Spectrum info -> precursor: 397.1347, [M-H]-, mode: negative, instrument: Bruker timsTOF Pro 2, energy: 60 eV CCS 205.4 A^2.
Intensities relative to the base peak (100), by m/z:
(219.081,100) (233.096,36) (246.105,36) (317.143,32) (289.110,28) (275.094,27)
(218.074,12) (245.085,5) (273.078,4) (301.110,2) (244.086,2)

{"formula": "C20H22N4O3S", "smiles": "CCN(CC)C(=O)c1ccc(Nc2ncnc3ccc(S(C)(=O)=O)cc23)cc1", "name": "N,N-diethyl-4-[(6-methanesulfonylquinazolin-4-yl)amino]benzamide"}
